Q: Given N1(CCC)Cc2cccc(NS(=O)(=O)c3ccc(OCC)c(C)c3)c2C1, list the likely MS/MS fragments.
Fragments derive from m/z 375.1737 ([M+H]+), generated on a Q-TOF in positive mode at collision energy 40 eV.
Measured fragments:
strong (>30%): 133.077 176.132
medium (5-30%): 119.073 147.092
weak (<5%): 118.066 175.123 375.174
CCS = 196.4
